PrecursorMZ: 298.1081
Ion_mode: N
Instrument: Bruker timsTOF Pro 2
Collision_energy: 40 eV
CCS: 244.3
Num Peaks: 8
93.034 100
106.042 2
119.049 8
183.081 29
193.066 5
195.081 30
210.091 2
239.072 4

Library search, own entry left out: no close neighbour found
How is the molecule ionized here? [M-H]-
Formulas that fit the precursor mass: C17H17NO4 (-1.3 ppm), C12H17F4NO3 (+3.1 ppm), C10H14F5N5 (-5.2 ppm); 34 CHNOPSFCl formulas within 10 ppm
What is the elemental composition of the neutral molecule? C17H17NO4
Elemental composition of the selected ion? C17H16NO4-
Top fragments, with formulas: 195.081 C14H11O-, 183.081 C13H11O-, 93.034 C6H5O-
What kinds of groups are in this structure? carboxylic acid; amide; benzene ring
Give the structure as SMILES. c1cc(CC(NC(C)=O)C(=O)O)cc(Oc2ccccc2)c1
